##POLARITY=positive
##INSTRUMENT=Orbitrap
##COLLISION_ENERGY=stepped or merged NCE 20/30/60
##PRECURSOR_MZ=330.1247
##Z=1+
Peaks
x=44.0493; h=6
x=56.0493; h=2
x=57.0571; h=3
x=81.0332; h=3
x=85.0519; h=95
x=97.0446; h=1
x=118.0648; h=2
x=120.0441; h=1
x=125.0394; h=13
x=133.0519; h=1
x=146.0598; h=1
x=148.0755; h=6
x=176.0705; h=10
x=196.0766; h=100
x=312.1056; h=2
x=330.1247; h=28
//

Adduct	[M+H]+
Neutral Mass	329.1176
Precursor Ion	C17H17FN3O3+
Formula	C17H16FN3O3
Groups	amide, benzene ring, furan, pyrazole, aryl fluoride
Smiles	O=C(COc1ccccc1F)NCCn1cc(-c2ccoc2)cn1
